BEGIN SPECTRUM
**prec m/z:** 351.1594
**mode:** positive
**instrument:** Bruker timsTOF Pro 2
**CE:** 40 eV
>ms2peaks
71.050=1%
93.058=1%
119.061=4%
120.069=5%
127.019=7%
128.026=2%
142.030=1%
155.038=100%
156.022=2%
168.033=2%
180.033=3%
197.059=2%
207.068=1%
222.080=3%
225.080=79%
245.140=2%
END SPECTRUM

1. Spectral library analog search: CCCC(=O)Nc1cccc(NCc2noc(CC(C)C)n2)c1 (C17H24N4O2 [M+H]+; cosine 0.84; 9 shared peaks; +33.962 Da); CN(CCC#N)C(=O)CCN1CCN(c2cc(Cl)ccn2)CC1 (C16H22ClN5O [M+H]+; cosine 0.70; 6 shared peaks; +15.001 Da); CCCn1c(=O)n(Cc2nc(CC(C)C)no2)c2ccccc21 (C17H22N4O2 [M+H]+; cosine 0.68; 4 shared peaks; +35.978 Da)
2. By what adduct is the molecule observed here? [M+H]+
3. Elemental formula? C17H23ClN4O2
4. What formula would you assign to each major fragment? 225.080 C11H14ClN2O+; 155.038 C7H8ClN2+; 120.069 C7H8N2+
5. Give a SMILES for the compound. CCCC(=O)Nc1ccc(Cl)c(NCc2noc(C(C)(C)C)n2)c1
